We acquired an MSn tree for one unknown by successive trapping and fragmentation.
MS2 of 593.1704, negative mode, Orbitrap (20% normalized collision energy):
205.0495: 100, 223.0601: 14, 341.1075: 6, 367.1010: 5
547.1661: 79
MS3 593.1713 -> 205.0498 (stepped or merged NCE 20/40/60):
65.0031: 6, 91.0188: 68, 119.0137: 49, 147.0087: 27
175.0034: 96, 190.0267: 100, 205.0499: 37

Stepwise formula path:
C24H33O17- -(C13H24O13)-> C11H9O4-
What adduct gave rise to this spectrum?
[M+HCOO]-
Formula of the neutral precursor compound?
C23H32O15
SMILES:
COc1cc(C=CC(=O)OC2C(O)C(CO)OC2(CO)OC2OC(CO)C(O)C(O)C2O)cc(OC)c1O
What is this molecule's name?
Sibiricose A6
Best-documented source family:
Polygalaceae
